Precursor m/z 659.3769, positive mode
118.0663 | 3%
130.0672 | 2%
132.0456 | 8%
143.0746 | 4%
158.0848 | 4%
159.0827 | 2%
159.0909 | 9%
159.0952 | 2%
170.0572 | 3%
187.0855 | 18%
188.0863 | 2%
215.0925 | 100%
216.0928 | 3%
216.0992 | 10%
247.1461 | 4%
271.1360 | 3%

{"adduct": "[2M+H]+", "neutral_mass": "329.1852", "formula": "C17H23N5O2", "rdbe": "9", "groups": "amide, aniline nitrogen, benzene ring, morpholine", "smiles": "CC1CN(C(=O)c2ccc(NCc3cnnn3C)cc2)CC(C)O1", "instrument": "Bruker timsTOF Pro 2", "collision_energy": "60 eV", "ccs": "263.2"}
